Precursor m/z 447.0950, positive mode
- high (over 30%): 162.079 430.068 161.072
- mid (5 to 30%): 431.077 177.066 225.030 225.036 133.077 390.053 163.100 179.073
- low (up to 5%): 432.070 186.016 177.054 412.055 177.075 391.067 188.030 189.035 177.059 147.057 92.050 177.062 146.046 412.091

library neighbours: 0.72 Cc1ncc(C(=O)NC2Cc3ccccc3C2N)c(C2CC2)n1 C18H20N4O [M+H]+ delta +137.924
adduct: [M+NH4]+
formula: C17H14F3N3O5S
smiles: Cn1c(=O)n(C)c2cc(S(=O)(=O)Nc3ccc(C(=O)O)c(C(F)(F)F)c3)ccc21
instrument: Bruker timsTOF Pro 2
collision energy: stepped 20/40/60 eV
ccs: 185.0
